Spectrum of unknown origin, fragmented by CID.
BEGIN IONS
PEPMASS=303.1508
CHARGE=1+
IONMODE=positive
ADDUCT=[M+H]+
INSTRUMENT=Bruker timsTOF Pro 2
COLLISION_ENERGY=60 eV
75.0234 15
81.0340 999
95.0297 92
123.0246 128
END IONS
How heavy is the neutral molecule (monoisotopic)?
302.1431
Key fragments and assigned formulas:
123.0246 C7H4FO+, 95.0297 C6H4F+, 81.0340 C5H5O+
Formula:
C17H19FN2O2
Structural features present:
amide; secondary amine; benzene ring; piperidine; furan; aryl fluoride
Connectivity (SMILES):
O=C(c1ccccc1F)N1CCC(NCc2ccco2)CC1
